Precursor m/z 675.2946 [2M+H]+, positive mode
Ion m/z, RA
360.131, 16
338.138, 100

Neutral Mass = 337.1426
Formula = C19H19N3O3
Precursor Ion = C38H39N6O6+
Instrument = Bruker timsTOF Pro 2
Collision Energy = 20/40/60 eV combined
Ccs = 261.3
